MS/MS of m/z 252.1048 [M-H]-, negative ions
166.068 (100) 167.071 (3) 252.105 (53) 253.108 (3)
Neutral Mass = 253.1114
Formula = C13H16FNO3
Fragments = 166.068 C9H9FNO-
Smiles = CCc1ccc(F)cc1C(=O)NC(C)CC(=O)O
Name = 3-[(2-ethyl-5-fluorophenyl)formamido]butanoic acid
Instrument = Bruker timsTOF Pro 2
Collision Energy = 20/40/60 eV combined
Ccs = 160.3
